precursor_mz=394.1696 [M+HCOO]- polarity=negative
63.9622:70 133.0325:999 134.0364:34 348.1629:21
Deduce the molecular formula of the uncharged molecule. C19H27NO3S
Major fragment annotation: 133.0325 C5H9O2S-; 63.9622 O2S-
Can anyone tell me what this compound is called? 3-(cyclopentanesulfonyl)-N-[(1-phenylcyclobutyl)methyl]propanamide
Compound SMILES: O=C(CCS(=O)(=O)C1CCCC1)NCC1(c2ccccc2)CCC1
Instrument: Bruker timsTOF Pro 2
Collision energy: 40 eV
Collision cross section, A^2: 194.8
